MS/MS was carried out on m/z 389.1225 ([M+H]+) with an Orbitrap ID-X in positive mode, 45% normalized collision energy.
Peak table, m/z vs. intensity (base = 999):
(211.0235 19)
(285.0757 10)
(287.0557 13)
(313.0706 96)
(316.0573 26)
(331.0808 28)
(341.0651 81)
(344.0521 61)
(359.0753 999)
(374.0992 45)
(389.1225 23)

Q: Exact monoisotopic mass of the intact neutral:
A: 388.1158
Q: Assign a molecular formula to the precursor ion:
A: C20H21O8+
Q: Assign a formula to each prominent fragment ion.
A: 374.0992 C19H18O8+; 359.0753 C18H15O8+; 341.0651 C18H13O7+; 313.0706 C17H13O6+
Q: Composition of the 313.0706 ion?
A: C17H13O6+
Q: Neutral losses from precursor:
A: CH3 (a methyl radical) to 374.0992
Q: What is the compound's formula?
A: C20H20O8
Q: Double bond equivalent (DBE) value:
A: 11
Q: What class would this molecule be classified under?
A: Flavonoids
Q: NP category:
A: Shikimates and Phenylpropanoids; Flavonoids; Flavones
Q: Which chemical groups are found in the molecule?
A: phenol, methoxy, benzene ring
Q: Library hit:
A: 3'-Demethylnobiletin
Q: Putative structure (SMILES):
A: COc1ccc(-c2cc(=O)c3c(OC)c(OC)c(OC)c(OC)c3o2)cc1O
